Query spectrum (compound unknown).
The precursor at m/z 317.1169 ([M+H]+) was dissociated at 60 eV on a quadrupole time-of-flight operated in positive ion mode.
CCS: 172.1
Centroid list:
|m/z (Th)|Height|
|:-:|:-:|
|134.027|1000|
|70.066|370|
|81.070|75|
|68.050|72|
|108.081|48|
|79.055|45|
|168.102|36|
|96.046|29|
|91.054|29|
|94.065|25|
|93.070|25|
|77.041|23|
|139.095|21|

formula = C13H20N2O5S
smiles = O=C(O)C1CN(C(=O)CN2CCCS2(=O)=O)CC1C1CC1
name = (3R,4R)-4-cyclopropyl-1-[2-(1,1-dioxo-1lambda6,2-thiazolidin-2-yl)acetyl]pyrrolidine-3-carboxylic acid
